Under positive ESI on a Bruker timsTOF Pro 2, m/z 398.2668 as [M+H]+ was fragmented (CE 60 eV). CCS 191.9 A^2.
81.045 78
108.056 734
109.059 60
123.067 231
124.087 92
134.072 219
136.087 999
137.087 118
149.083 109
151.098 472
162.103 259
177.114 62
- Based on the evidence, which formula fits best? C21H31N7O
- Determine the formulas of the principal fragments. 151.098 C7H11N4+, 136.087 C7H10N3+, 108.056 C5H6N3+
- List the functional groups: pyrimidine
- Proposed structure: CC(C)C1OCCCC1Nc1cc(N2CCCN(c3cccnn3)CC2)ncn1
